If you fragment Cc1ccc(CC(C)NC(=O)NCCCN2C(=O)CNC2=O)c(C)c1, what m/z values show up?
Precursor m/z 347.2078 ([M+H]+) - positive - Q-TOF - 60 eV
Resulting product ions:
['77.0388': 2.1 [C6H5+] | '84.0450': 5.9 [C4H6NO+] | '85.0400': 45.9 [C3H5N2O+] | '91.0545': 10.7 [C7H7+] | '105.0703': 3.2 [C8H9+] | '113.0349': 51.8 [C4H5N2O2+] | '113.0713': 48.6 [C5H9N2O+] | '117.0705': 2.2 [C9H9+] | '119.0858': 100.0 [C9H11+] | '141.0665': 76.0 [C6H9N2O2+] | '147.1176': 2.3 [C11H15+]]
